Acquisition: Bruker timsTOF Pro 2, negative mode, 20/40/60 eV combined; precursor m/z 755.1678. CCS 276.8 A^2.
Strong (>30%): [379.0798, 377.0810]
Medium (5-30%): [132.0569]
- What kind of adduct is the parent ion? [2M-H]-
- Computed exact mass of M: 378.0884
- Molecular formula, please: C20H15ClN4O2
- Formula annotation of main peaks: 377.0810 C20H14ClN4O2-; 132.0569 C7H6N3-
- Structure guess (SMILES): Cc1nnc2ccc(C(=O)Nc3ccc(Oc4ccccc4Cl)cc3)cn12
